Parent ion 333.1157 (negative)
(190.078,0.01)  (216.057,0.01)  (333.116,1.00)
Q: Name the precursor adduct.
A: [M-H]-
Q: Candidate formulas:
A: C19H15FN4O (0.0 ppm), C10H21ClF2N4O4 (+3.1 ppm), C15H24Cl2N2O2 (+4.5 ppm), C16H21F3O2S (+4.6 ppm), C17H20FN2O2P (-5.0 ppm); 36 CHNOPSFCl formulas within 5 ppm
Q: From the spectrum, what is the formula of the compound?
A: C19H15FN4O
Q: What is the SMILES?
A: Cc1c(C#N)cccc1C(=O)Nc1ccc(-n2ccnc2C)c(F)c1
Q: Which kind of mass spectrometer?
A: Orbitrap ID-X
Q: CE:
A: NCE 20
